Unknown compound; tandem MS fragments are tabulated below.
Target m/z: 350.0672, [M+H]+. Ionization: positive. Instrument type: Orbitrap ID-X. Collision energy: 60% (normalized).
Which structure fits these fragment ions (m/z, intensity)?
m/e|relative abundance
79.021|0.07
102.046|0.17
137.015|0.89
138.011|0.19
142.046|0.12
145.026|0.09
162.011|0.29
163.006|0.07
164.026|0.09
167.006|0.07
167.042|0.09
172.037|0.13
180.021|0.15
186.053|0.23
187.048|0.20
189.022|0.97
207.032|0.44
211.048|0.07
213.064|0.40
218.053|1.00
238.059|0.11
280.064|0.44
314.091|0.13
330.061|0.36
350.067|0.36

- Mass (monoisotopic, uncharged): 349.0594
- Precursor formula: C17H12ClF3N3+
- Neutral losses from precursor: FH (hydrogen fluoride) to 330.061, ClH (hydrogen chloride) to 314.091
- Provide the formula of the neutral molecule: C17H11ClF3N3
- RDBE: 12
- What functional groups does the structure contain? aniline nitrogen, benzene ring, pyrimidine, trifluoromethyl, aryl chloride
- Enter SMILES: FC(F)(F)c1ccc(Nc2nccc(-c3cccc(Cl)c3)n2)cc1
